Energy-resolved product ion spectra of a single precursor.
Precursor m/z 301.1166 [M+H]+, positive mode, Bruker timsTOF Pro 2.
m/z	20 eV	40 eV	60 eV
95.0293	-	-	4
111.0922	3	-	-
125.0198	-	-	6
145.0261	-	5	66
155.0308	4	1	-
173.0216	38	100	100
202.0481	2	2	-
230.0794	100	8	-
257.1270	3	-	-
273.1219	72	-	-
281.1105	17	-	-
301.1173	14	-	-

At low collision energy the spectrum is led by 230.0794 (C11H11F3NO+); at high energy, 173.0216 (C8H4F3O+) takes over.
- Label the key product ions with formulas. 281.1105 C14H15F2N2O2+; 273.1219 C13H16F3N2O+; 230.0794 C11H11F3NO+; 173.0216 C8H4F3O+; 145.0261 C7H4F3+
- Identify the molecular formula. C14H15F3N2O2
- Name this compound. 4-[3-(difluoromethyl)-2-fluorobenzoyl]-3-methyl-1,4-diazepan-2-one
- Can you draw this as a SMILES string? c1(C(=O)N2CCCNC(=O)C2C)cccc(C(F)F)c1F
